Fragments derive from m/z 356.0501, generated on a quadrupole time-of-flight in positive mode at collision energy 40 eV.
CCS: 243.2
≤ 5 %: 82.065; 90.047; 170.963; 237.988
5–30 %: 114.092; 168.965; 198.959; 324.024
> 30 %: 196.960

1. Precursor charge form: [M+H]+
2. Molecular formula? C15H18BrNO4
3. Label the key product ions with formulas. 324.024 C14H15BrNO3+, 196.960 C8H6BrO+, 168.965 C7H6Br+, 114.092 C6H12NO+
4. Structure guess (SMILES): COCC1(C(=O)O)CCCN1C(=O)c1ccc(C)c(Br)c1
